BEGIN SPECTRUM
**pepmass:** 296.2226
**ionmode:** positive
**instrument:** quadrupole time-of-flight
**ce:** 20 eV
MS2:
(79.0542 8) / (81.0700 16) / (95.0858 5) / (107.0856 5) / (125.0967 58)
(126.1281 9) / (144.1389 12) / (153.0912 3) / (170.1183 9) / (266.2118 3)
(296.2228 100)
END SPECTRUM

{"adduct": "[M+H]+", "formula": "C17H29NO3", "fragments": "170.1183 C9H16NO2+; 144.1389 C8H18NO+; 126.1281 C8H16N+; 125.0967 C8H13O+; 81.0700 C6H9+", "groups": "amide; alcohol; piperidine", "smiles": "CCC1(CO)CCCN(C(=O)C2(C3CC3)CCOCC2)C1"}
